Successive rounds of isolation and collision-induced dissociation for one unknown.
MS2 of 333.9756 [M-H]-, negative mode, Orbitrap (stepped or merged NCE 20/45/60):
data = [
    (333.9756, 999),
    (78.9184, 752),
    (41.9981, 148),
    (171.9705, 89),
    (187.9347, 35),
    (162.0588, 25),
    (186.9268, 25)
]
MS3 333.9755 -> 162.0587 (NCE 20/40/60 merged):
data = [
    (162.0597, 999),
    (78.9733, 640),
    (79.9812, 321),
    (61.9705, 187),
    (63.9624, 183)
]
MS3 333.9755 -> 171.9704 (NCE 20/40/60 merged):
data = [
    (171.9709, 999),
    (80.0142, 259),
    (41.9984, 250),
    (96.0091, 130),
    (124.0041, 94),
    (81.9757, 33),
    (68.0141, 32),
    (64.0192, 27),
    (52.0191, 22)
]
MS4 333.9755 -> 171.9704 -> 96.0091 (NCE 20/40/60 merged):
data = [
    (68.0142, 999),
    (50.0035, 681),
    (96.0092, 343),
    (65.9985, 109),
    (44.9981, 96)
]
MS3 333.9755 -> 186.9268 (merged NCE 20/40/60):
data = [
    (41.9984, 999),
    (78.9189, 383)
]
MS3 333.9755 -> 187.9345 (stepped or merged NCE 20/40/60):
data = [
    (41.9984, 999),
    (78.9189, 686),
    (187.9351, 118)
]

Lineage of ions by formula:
C11H13BrNO4S- -(C5HBrO2)-> C6H12NO2S-
C11H13BrNO4S- -(C6H11Br)-> C5H2NO4S-
C11H13BrNO4S- -(C6H11O2S)-> C5H2BrNO2-
C11H13BrNO4S- -(C6H10O2S)-> C5H3BrNO2-
- What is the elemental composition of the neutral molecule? C11H14BrNO4S
- Which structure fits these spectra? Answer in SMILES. c1oc(Br)cc1C(=O)NS(=O)(=O)C1CCCCC1
